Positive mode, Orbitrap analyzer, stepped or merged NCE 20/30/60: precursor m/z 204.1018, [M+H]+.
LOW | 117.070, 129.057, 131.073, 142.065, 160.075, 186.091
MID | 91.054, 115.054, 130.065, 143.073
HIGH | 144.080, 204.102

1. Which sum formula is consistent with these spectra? C12H13NO2
2. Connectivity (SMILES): Cc1ccc2c(ccn2CCC(=O)O)c1
3. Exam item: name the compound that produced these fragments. 3-(5-methyl-1H-indol-1-yl)propanoic acid
